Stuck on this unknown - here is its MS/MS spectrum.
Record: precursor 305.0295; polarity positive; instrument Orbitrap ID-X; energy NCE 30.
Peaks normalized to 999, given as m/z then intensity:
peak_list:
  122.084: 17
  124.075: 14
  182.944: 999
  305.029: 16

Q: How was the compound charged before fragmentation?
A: [M+H-H2O]+
Q: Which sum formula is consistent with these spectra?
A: C14H15BrN2O2
Q: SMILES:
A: c1(C(O)CNC(=O)c2ccccc2Br)cccn1C
